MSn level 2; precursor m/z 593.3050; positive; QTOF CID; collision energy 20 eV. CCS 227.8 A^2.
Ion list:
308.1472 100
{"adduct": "[2M+Na]+", "neutral_mass": "285.1576", "formula": "C14H23NO5", "fragments": "308.1472 C14H23NNaO5+"}
